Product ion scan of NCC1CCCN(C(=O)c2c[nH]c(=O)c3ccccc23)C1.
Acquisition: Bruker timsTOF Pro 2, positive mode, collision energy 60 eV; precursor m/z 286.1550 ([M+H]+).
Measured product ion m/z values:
LARGE [>30%]	89.039, 98.097 [C6H12N+], 144.045 [C9H6NO+]
MEDIUM [5-30%]	172.040 [C10H6NO2+], 116.050 [C8H6N+], 117.034, 115.124 [C6H15N2+]
